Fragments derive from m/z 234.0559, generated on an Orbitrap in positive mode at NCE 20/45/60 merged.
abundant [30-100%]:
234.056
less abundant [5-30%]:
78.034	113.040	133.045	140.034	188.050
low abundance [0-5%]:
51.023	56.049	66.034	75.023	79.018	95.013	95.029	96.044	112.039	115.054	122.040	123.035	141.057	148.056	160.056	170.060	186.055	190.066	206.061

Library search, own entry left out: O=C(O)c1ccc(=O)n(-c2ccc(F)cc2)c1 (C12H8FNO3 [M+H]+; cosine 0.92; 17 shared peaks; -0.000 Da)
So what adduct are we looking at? [M+H]+
Which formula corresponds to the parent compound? C12H8FNO3
Proposed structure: O=C(O)c1ccc(=O)n(-c2cccc(F)c2)c1
